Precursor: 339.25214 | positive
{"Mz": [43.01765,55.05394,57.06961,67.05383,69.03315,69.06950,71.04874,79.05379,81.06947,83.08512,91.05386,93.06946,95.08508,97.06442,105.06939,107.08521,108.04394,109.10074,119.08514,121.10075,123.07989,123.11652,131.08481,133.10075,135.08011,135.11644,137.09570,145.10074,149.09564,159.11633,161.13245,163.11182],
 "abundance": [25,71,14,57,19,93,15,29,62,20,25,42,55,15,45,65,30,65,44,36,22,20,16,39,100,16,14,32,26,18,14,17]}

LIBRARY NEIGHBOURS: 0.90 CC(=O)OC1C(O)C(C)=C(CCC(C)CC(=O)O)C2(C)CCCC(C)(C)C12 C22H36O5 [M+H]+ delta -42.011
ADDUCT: [M+H]+
CANDIDATE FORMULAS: C14H35N4O3P (+0.5 ppm), C21H35FS (+1.5 ppm), C13H31FN6O3 (+2.1 ppm), C20H34O4 (-2.5 ppm), C13H34N6O2S (-4.5 ppm); 8 CHNOPSFCl formulas within 5 ppm
FORMULA: C20H34O4
FRAGMENTS: 135.08011 C9H11O+; 109.10074 C8H13+; 107.08521 C8H11+; 95.08508 C7H11+; 81.06947 C6H9+; 69.06950 C5H9+; 67.05383 C5H7+; 55.05394 C4H7+
SMILES: CC1=CC(=O)C2C(C)(C)CCCC2(C)C1CCC(C)(O)C(O)CO
INSTRUMENT: Orbitrap ID-X
COLLISION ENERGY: 60% (normalized)
